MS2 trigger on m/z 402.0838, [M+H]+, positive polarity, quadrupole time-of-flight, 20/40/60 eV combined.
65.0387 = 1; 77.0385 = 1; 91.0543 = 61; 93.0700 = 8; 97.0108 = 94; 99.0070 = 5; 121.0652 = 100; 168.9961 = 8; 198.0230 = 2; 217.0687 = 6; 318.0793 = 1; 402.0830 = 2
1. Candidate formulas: C21H15N5S2 (-0.9 ppm), C20H19NO4S2 (+2.4 ppm), C14H12N9O4P (+3.8 ppm), C10H21ClFNO12 (+7.2 ppm), C13H18ClF2N3O7 (-9.0 ppm); 201 CHNOPSFCl formulas within 10 ppm
2. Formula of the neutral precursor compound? C20H19NO4S2
3. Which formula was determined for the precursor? C20H20NO4S2+
4. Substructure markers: 91.0543 = benzyl/tropylium
5. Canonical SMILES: COC(=O)c1ccc(C(=O)N(Cc2cccs2)Cc2ccccc2OC)s1
